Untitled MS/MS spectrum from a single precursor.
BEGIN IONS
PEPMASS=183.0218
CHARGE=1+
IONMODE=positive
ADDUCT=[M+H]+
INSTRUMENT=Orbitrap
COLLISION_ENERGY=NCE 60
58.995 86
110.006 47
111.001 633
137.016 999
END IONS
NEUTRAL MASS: 182.0150
PRECURSOR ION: C7H7N2O2S+
FORMULA: C7H6N2O2S
GROUPS: imidazole, thiazole
SMILES: O=C([O-])Cc1c[n+]2ccsc2[nH]1
